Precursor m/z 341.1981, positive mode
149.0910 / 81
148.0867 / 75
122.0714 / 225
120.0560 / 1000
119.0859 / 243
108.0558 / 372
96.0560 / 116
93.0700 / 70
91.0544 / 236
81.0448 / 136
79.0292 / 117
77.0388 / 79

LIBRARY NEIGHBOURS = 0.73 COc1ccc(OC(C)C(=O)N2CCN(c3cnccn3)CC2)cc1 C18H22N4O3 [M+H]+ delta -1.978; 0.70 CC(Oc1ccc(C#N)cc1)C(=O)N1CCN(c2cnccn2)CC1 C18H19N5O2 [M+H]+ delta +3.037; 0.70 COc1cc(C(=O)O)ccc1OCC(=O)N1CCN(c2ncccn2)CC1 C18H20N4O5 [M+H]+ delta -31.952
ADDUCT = [M+H]+
FORMULA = C19H24N4O2
PRECURSOR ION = C19H25N4O2+
FRAGMENTS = 122.0714 C6H8N3+; 120.0560 C6H6N3+; 119.0859 C9H11+; 108.0558 C5H6N3+; 96.0560 C4H6N3+; 91.0544 C7H7+; 81.0448 C4H5N2+; 79.0292 C4H3N2+
DIAGNOSTIC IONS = 77.0388 = phenyl
GROUPS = amide; benzene ring; piperazine
SMILES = c1c(C)cc(C)c(OCC(=O)N2CCN(c3cnccn3)CC2)c1C
INSTRUMENT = Bruker timsTOF Pro 2
COLLISION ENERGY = 60 eV
CCS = 186.3
